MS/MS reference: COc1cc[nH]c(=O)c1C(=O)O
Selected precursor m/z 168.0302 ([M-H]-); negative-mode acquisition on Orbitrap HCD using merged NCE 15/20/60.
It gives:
(64.019,6);(81.021,33);(82.005,5);(109.016,32);(124.040,100);(168.030,14)
